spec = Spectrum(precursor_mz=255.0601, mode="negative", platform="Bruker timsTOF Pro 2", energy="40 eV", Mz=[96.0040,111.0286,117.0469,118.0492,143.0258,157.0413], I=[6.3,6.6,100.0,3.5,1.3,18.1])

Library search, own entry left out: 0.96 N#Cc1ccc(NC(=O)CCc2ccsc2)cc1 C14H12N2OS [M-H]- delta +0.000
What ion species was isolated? [M-H]-
Which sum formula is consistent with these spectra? C14H12N2OS
Annotate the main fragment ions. 157.0413 C9H5N2O-, 117.0469 C7H5N2-, 111.0286 C6H7S-
Functional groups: amide; nitrile; benzene ring; thiophene
Any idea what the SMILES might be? N#Cc1ccccc1NC(=O)CCc1ccsc1
Identity: N-(2-cyanophenyl)-3-(thiophen-3-yl)propanamide
